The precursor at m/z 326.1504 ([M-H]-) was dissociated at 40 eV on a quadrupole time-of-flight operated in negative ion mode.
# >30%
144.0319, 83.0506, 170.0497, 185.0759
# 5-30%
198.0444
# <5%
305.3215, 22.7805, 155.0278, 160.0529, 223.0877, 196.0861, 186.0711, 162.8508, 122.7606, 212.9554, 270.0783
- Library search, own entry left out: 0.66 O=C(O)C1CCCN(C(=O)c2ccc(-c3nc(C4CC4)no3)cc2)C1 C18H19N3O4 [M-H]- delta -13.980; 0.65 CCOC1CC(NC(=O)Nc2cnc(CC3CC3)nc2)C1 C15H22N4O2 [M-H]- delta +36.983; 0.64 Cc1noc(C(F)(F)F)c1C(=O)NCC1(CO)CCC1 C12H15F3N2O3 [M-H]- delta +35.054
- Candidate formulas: C14H25F3NO2P (+0.5 ppm), C18H21N3O3 (-1.9 ppm), C18H24ClF2N (+3.5 ppm), C15H22FN3O4 (-5.4 ppm), C10H22FN5O6 (+6.9 ppm); 36 CHNOPSFCl formulas within 10 ppm
- State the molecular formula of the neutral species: C18H21N3O3
- Propose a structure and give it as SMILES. O=C(NCC1(CO)CCC1)c1ccc(-c2nc(C3CC3)no2)cc1
- Title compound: 4-(3-cyclopropyl-1,2,4-oxadiazol-5-yl)-N-{[1-(hydroxymethyl)cyclobutyl]methyl}benzamide
